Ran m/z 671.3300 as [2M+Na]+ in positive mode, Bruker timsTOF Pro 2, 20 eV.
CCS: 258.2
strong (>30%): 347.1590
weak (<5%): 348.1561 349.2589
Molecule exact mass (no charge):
324.1699
What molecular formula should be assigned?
C17H20N6O
Can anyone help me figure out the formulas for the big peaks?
347.1590 C17H20N6NaO+
What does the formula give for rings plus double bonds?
11
